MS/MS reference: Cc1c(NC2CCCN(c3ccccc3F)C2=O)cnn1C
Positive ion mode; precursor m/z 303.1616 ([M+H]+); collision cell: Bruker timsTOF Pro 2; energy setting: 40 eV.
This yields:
83.061 9
84.069 24
95.061 12
97.077 16
109.077 23
110.073 20
111.080 78
122.041 21
122.072 25
124.056 8
133.076 33
134.073 16
135.092 9
137.108 12
147.092 8
148.088 14
164.087 91
164.119 100
192.082 8
Ion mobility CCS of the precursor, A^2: 173.7
